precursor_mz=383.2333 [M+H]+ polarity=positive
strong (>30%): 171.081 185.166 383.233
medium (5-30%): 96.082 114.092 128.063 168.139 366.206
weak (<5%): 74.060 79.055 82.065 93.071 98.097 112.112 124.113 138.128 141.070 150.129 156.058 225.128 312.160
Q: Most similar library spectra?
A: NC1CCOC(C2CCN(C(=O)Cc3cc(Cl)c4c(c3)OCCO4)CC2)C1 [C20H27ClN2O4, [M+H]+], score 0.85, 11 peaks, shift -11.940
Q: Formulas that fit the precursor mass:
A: C23H30N2O3 (+1.0 ppm), C18H28F2N6O (-8.5 ppm), C20H40Cl2S (+8.5 ppm); 48 CHNOPSFCl formulas within 10 ppm
Q: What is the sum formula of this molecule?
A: C23H30N2O3
Q: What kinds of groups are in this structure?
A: amide; methoxy; primary amine; benzene ring; piperidine
Q: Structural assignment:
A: COc1ccc2cccc(CC(=O)N3CCC(C4CC(N)CCO4)CC3)c2c1
Q: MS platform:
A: Bruker timsTOF Pro 2
Q: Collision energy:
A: 20/40/60 eV combined
Q: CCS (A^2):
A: 192.4
